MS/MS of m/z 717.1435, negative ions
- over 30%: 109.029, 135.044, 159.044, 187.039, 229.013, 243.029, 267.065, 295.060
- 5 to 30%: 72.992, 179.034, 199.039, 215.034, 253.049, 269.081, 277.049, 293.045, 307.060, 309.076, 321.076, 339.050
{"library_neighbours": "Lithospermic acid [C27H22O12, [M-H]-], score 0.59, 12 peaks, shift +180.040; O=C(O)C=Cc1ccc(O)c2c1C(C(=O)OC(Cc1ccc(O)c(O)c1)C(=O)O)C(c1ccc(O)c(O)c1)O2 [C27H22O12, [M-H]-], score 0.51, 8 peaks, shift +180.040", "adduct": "[M-H]-", "formula": "C36H30O16", "class": "Lignans, neolignans and related compounds > Aryltetralin lignans", "groups": "carboxylic acid, ester, phenol, benzene ring", "smiles": "O=C(OC(Cc1ccc(O)c(O)c1)C(=O)O)C1=Cc2cc(O)c(O)cc2C(c2ccc(O)c(O)c2)C1C(=O)OC(Cc1ccc(O)c(O)c1)C(=O)O", "name": "Rabdosiin", "main_family": "Boraginaceae", "instrument": "Orbitrap ID-X", "collision_energy": "NCE 60%"}
